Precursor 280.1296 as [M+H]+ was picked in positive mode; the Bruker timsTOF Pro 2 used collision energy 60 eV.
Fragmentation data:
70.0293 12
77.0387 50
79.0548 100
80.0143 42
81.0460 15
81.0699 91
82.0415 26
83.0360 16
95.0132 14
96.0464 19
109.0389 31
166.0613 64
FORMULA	C13H17N3O4
GROUPS	carboxylic acid, amide
SMILES	Cn1nc(C(=O)NCC(C(=O)O)C2CCC2)ccc1=O
